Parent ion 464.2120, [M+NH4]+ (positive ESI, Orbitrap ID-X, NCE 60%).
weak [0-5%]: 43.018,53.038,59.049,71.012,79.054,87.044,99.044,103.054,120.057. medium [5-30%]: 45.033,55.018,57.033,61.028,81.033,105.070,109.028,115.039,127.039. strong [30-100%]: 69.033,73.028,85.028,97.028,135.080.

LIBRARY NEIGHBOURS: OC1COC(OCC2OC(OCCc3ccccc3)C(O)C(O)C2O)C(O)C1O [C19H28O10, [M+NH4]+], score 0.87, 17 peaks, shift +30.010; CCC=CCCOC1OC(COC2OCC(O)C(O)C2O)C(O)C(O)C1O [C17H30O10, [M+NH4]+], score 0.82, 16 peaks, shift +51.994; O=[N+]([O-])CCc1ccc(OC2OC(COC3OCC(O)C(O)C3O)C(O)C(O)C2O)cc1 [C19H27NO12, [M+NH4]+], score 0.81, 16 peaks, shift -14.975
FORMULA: C20H30O11
CLASS: Carbohydrates and carbohydrate conjugates
SMILES: OC1C(O)C(COC2OCC(O)C(O)C2O)OC(OCCc2ccc(OC)cc2)C1O
NAME: 2-(4-methoxyphenyl)ethyl 6-O-a-L-arabinopyranosyl-b-D-glucopyranoside
MAIN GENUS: Rhodiola
